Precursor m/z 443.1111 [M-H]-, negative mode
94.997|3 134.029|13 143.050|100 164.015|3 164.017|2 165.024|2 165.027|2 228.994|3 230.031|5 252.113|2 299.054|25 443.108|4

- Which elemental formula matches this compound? C22H24N2O4S2
- Annotation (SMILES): O=C(Cc1ccc(S(=O)(=O)N2CCCC2)s1)NCCOc1ccc2ccccc2c1
- MS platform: Bruker timsTOF Pro 2
- Which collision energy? stepped 20/40/60 eV
- Collision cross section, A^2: 209.8
